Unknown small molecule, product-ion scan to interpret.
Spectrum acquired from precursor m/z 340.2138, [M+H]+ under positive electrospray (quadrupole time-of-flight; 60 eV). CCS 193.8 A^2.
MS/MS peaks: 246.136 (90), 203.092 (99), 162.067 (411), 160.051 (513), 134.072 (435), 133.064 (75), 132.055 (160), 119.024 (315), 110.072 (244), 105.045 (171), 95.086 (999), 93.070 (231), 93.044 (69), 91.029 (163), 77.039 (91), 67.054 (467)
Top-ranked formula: C19H25N5O
Identify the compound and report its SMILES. Cc1nnc2ccc(C(=O)N3CCN(C4CC5CCC4C5)CC3)cn12
Name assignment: 1-{bicyclo[2.2.1]heptan-2-yl}-4-{3-methyl-[1,2,4]triazolo[4,3-a]pyridine-6-carbonyl}piperazine
